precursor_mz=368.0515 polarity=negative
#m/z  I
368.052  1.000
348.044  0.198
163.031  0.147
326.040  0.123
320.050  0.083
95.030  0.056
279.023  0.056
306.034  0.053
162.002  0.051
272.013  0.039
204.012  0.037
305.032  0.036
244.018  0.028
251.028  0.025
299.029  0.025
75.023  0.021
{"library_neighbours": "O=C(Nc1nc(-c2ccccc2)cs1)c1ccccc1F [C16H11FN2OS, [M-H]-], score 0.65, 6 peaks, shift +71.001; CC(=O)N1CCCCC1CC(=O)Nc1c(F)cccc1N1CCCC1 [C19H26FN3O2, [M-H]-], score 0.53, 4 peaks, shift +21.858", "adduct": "[M-H]-", "neutral_mass": "369.0583", "candidate_formulas": "C18H12FN3O3S (+1.2 ppm), C20H13ClFNO3 (+5.4 ppm), C11H19Cl2F2NO6 (+8.2 ppm); 148 CHNOPSFCl formulas within 10 ppm", "formula": "C18H12FN3O3S", "neutral_losses": "FH (hydrogen fluoride) to 348.044", "groups": "amide, lactam, benzene ring, thiazole, aryl fluoride", "smiles": "O=C1COc2ccc(-c3csc(NC(=O)c4ccccc4F)n3)cc2N1", "name": "2-fluoro-N-[4-(3-oxo-3,4-dihydro-2H-1,4-benzoxazin-6-yl)-1,3-thiazol-2-yl]benzamide", "instrument": "Bruker timsTOF Pro 2", "collision_energy": "20/40/60 eV combined", "ccs": "189.8"}
